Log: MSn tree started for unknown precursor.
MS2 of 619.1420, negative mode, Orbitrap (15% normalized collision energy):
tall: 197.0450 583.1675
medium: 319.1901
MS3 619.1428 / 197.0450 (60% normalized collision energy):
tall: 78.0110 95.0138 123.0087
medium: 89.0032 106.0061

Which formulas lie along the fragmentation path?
C26H32ClO15-, minus C17H23ClO10 gives C9H9O5-
- What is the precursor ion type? [M+Cl]-
- Give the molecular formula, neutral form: C26H32O15
- What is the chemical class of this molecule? Tannins / Hydrolyzable tannins
- Annotated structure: COc1cc(C(=O)OCC2(O)COC(OC3C(Oc4ccc(O)cc4)OC(CO)C(O)C3O)C2O)cc(OC)c1O
- Identify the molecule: Seguinoside F
